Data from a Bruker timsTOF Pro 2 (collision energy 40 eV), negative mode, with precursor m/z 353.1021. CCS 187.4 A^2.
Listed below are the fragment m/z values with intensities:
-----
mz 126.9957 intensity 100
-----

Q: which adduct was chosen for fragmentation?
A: [M+HCOO]-
Q: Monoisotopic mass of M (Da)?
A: 308.1040
Q: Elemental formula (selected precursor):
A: C15H18ClN4O4-
Q: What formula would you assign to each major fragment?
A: 126.9957 C6H4ClO-
Q: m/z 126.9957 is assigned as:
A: C6H4ClO-
Q: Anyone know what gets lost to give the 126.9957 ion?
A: C9H14N4O3
Q: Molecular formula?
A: C14H17ClN4O2
Q: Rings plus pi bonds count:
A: 8
Q: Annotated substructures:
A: urea, benzene ring, pyrazole, aryl chloride
Q: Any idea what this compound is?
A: 1-[2-(2-chlorophenoxy)propyl]-3-(1-methyl-1H-pyrazol-4-yl)urea
Q: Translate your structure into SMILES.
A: CC(CNC(=O)Nc1cnn(C)c1)Oc1ccccc1Cl
